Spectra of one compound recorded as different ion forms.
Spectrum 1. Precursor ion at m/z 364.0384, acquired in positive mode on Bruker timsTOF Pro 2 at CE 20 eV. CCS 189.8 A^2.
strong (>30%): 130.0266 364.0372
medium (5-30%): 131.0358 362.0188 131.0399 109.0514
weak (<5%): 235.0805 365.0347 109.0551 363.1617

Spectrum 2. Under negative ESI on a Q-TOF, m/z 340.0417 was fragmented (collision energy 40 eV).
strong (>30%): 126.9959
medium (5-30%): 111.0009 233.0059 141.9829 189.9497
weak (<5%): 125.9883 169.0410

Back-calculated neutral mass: 341.0492 from 364.0384 as [M+Na]+; 341.0490 from 340.0417 as [M-H]-.
Molecular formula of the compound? C15H16ClNO4S
Peak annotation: from the [M-H]- precursor, 189.9497 C6H3ClO3S-, 126.9959 C6H4ClO-, 111.0009 C6H4Cl-
Inferred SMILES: c1cc(S(=O)(=O)Nc2ccccc2O)cc(OCCC)c1Cl
Putative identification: 4-chloro-N-(2-hydroxyphenyl)-3-propoxybenzene-1-sulfonamide
